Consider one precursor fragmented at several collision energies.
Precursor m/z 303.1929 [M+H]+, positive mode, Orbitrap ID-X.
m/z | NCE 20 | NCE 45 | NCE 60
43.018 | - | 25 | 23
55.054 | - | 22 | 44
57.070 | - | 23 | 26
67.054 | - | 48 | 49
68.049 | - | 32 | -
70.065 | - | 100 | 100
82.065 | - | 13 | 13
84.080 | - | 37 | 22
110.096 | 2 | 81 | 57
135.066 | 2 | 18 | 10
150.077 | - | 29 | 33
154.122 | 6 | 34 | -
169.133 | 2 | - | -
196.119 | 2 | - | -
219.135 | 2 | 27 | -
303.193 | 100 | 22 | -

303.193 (C15H23N6O+) dominates at low energy and 70.065 (C4H8N+) at high energy.
Which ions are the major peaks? 219.135 C10H15N6+, 154.122 C9H16NO+, 150.077 C6H8N5+, 135.066 C6H7N4+, 110.096 C7H12N+, 84.080 C5H10N+, 82.065 C5H8N+, 70.065 C4H8N+
Which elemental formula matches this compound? C15H22N6O
Structure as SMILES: Cc1cc(NC2CCN(C3CCOCC3)C2)n2ncnc2n1
